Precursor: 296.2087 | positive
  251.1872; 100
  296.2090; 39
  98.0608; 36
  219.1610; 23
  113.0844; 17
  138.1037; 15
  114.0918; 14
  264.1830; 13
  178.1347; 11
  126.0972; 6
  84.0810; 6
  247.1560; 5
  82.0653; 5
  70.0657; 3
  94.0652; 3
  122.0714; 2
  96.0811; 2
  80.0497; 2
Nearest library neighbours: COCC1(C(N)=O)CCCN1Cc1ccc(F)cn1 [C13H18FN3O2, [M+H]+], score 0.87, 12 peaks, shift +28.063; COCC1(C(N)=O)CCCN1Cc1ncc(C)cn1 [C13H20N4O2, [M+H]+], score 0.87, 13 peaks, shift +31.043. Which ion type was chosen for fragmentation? [M+H]+. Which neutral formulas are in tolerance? C11H26FN5O3 (-1.8 ppm), C14H25N5O2 (+2.0 ppm), C12H30N3O3P (-3.6 ppm), C13H29NO6 (+6.6 ppm), C11H29N5O2S (-9.4 ppm); 7 CHNOPSFCl formulas within 10 ppm. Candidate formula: C14H25N5O2. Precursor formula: C14H26N5O2+. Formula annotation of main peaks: 264.1830 C13H22N5O+, 251.1872 C13H23N4O+, 219.1610 C12H19N4+, 178.1347 C10H16N3+, 138.1037 C7H12N3+, 114.0918 C6H12NO+, 98.0608 C5H8NO+, 84.0810 C5H10N+. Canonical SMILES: COCC1(C(N)=O)CCCN1Cc1n[nH]c(C(C)(C)C)n1. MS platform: Bruker timsTOF Pro 2. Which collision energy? stepped 20/40/60 eV. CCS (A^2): 169.6.
